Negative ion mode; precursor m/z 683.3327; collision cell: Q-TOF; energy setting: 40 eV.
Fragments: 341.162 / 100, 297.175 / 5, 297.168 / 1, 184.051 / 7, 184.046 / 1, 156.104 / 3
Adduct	[2M-H]-
Formula	C18H22N4O3
Fragments	341.162 C18H21N4O3-, 297.175 C17H21N4O-, 184.051 C10H6N3O-
Groups	carboxylic acid; amide; benzene ring; piperidine
Name	3-{1-[2-(3-phenyl-1H-1,2,4-triazol-1-yl)acetyl]piperidin-3-yl}propanoic acid
Smiles	O=C(O)CCC1CCCN(C(=O)Cn2cnc(-c3ccccc3)n2)C1
